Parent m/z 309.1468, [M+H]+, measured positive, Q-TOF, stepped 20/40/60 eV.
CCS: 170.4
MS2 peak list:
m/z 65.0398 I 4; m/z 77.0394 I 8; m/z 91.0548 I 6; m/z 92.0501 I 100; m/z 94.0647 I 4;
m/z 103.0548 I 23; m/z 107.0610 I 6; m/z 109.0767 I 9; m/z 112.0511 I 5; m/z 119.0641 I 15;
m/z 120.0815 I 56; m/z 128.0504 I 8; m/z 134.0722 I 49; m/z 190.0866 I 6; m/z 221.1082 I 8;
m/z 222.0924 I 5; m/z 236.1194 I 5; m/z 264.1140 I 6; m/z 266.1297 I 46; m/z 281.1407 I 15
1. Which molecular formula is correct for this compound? C16H16N6O
2. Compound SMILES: c1ccccc1CC(C(=O)NCc1ccccn1)n1cnnn1
